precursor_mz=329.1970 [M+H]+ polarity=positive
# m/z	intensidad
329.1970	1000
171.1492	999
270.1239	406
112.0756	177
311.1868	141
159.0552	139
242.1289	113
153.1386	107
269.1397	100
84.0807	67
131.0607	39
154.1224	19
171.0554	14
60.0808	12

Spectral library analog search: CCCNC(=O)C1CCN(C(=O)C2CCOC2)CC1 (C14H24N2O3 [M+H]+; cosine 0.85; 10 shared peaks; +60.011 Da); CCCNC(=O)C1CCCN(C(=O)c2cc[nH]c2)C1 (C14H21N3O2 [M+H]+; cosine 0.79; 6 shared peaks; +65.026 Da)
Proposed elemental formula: C18H24N4O2
Diagnostic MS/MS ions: 84.0807 = tetrahydropyridinium (piperidine type)
rdbe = 9
Proper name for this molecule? 1-[2-(1H-indazol-6-yl)acetyl]-N-propylpiperidine-3-carboxamide
Any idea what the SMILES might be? CCCNC(=O)C1CCCN(C(=O)Cc2ccc3cn[nH]c3c2)C1
Which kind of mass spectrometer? Orbitrap ID-X
Which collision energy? 20% (normalized)
